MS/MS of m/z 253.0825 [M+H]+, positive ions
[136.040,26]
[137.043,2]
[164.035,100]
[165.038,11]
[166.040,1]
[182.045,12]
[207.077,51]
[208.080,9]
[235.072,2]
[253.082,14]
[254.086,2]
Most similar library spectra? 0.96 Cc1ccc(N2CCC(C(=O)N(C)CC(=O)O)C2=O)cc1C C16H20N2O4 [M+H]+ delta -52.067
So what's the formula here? C11H12N2O5
What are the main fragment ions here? 207.077 C10H11N2O3+; 164.035 C8H6NO3+; 136.040 C7H6NO2+
Structure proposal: CC(NC(=O)c1ccc2c(n1)OCCO2)C(=O)O
Instrument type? Bruker timsTOF Pro 2
Which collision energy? 20 eV
Collision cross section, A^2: 154.4
